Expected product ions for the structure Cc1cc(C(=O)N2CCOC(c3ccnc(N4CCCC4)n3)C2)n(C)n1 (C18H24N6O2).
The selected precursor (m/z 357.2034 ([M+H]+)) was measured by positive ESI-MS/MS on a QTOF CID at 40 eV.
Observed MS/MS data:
122.0724 10
123.0561 100
150.0672 14
150.1032 2
164.1192 5
166.0985 58
190.0989 10
192.1143 56
233.1410 2
261.1350 3
286.1673 2
357.2048 4
